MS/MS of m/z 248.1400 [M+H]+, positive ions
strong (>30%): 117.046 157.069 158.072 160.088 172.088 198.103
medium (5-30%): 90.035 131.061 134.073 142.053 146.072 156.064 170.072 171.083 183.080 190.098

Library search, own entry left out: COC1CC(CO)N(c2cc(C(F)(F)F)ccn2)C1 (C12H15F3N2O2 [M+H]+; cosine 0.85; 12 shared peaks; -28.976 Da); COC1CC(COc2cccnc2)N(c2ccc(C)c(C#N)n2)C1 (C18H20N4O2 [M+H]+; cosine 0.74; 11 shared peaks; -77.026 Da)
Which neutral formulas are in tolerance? C10H18FN3O3 (-2.0 ppm), C13H17N3O2 (+2.6 ppm), C12H22ClNO2 (-4.8 ppm), C8H18ClN7 (+6.1 ppm); 6 CHNOPSFCl formulas within 10 ppm
Which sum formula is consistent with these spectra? C13H17N3O2
For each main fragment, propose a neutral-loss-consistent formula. 172.088 C10H10N3+; 158.072 C9H8N3+; 117.046 C7H5N2+
Can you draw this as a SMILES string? COC1CC(CO)N(c2cc(C#N)cc(C)n2)C1
Instrument: Bruker timsTOF Pro 2
Collision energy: 40 eV
Collision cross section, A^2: 157.8
